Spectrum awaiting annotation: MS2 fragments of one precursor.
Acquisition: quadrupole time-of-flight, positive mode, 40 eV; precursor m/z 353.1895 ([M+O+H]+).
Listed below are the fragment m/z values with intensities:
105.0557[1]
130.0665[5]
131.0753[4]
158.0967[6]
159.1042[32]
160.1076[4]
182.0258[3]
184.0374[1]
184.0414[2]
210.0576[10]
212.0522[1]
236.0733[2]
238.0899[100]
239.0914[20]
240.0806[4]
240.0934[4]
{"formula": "C18H28N2O2S", "smiles": "C1CCCCN(C2CCCN(c3ccc(S(C)(=O)=O)cc3)C2)C1", "name": "1-[1-(4-methanesulfonylphenyl)piperidin-3-yl]azepane"}
